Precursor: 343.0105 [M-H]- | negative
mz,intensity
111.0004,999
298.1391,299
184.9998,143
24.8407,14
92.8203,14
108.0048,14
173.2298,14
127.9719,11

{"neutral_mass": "344.0172", "formula": "C13H14BrFN2O3", "precursor_ion": "C13H13BrFN2O3-", "smiles": "NC(=O)C1(O)CCCN(C(=O)c2ccc(F)c(Br)c2)C1", "instrument": "Bruker timsTOF Pro 2", "collision_energy": "40 eV", "ccs": "177.7"}
